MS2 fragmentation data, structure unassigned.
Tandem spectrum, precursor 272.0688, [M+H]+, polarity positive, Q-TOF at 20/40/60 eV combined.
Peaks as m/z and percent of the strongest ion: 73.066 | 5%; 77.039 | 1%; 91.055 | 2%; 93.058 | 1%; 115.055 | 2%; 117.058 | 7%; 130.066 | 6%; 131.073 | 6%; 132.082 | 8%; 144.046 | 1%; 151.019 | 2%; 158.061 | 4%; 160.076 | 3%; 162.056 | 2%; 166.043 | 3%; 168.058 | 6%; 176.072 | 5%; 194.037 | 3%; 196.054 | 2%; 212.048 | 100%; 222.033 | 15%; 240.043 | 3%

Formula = C12H14ClNO4
Smiles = COC(C)(C)C(=O)Nc1ccc(Cl)c(C(=O)O)c1
